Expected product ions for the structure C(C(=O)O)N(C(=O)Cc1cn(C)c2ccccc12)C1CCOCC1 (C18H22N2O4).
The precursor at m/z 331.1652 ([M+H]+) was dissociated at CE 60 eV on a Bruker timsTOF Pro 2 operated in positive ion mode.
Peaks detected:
tall (30-100%): 144.081
medium (5-30%): 143.073,128.050,115.055,103.054,77.038
short (0-5%): 127.055,117.070,91.054
